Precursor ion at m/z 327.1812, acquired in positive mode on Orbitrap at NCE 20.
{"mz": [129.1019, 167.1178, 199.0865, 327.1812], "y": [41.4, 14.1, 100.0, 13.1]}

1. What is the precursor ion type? [M+H]+
2. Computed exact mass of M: 326.1743
3. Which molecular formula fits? C18H22N4O2
4. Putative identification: N1-(2-ethylquinolin-4-yl)piperidine-1,3-dicarboxamide
5. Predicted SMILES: CCc1cc(NC(=O)N2CCCC(C(N)=O)C2)c2ccccc2n1
